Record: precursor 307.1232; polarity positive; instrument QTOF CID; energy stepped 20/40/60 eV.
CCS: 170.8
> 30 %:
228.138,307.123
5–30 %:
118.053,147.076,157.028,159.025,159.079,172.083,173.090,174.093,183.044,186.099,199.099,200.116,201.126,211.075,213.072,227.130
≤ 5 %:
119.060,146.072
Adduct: [M+H]+
Neutral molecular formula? C14H18N4O2S
Which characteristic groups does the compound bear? aniline nitrogen; sulfonamide; benzene ring
Which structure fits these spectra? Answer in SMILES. CS(=O)(=O)Nc1cccc(-c2nnc3n2CCCCC3)c1
